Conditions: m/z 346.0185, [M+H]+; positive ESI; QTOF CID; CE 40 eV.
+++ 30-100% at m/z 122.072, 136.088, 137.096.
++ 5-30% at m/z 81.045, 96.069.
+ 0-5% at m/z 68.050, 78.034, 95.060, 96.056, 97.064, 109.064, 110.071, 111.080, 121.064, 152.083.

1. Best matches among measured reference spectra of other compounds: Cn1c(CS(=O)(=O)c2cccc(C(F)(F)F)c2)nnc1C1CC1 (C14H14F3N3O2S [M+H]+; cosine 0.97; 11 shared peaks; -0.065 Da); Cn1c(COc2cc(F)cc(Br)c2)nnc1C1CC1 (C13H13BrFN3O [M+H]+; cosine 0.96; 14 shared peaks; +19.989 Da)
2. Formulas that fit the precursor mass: C16H6ClF2N3O2 (-1.3 ppm), C13H13Cl2N3O2S (+1.9 ppm), C9H11ClF3N5S2 (+4.6 ppm), C12H8FNO10 (-5.8 ppm); 117 CHNOPSFCl formulas within 10 ppm
3. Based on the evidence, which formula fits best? C13H13Cl2N3O2S
4. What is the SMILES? Cn1c(CS(=O)(=O)c2ccc(Cl)c(Cl)c2)nnc1C1CC1
